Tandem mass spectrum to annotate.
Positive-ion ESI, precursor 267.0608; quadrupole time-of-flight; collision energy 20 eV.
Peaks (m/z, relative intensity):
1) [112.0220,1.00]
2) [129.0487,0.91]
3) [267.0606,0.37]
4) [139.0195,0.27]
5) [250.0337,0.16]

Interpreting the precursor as [M+H]+ gives M = 267.0608 - 1.0073, i.e. 266.0535 Da.
Mass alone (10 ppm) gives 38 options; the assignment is C12H11FN2O2S, error +3.7 ppm, RDBE 8.
Assigned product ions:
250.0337 C12H9FNO2S+, loss of ammonia (H3N)
139.0195 C7H4FO2+, loss of C5H8N2S
129.0487 C5H9N2S+, loss of C7H3FO2
112.0220 C5H6NS+, loss of C7H6FNO2
Matched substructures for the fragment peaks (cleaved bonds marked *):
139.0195 *C(=O)c1c(O)cccc1F
129.0487 *NCc1csc(C)n1
112.0220 *Cc1csc(C)n1
Answer: 2-fluoro-6-hydroxy-N-[(2-methyl-1,3-thiazol-4-yl)methyl]benzamide; C12H11FN2O2S; Cc1nc(CNC(=O)c2c(O)cccc2F)cs1
